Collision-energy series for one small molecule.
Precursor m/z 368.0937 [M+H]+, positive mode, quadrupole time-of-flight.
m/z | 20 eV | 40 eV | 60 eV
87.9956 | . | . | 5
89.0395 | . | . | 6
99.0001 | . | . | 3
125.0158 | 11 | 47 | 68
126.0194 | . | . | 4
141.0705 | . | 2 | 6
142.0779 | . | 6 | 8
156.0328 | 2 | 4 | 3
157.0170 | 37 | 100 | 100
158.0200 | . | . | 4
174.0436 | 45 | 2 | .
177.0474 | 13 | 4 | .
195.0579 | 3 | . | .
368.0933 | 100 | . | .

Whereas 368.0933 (C17H20Cl2N3O2+) is the most intense fragment under gentle conditions, 157.0170 (C6H6ClN2O+) prevails under harsh ones.
Fragments	177.0474 C11H10Cl+, 174.0436 C6H9ClN3O+, 157.0170 C6H6ClN2O+, 125.0158 C7H6Cl+
Formula	C17H19Cl2N3O2
Smiles	Cc1c(Cl)c(C(=O)NC2(Cc3ccc(Cl)cc3)CCOC2)nn1C
